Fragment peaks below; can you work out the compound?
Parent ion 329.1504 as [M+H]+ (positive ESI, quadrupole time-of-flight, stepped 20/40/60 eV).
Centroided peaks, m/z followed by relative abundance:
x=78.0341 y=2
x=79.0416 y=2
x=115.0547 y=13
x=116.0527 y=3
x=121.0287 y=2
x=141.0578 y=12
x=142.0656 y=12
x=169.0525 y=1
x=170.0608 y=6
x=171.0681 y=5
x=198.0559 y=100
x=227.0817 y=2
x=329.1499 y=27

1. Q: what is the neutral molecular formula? C18H20N2O4
2. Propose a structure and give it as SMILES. COCC1CN(C(=O)c2ccc(Oc3cccnc3)cc2)CCO1
3. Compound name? 2-(methoxymethyl)-4-[4-(pyridin-3-yloxy)benzoyl]morpholine
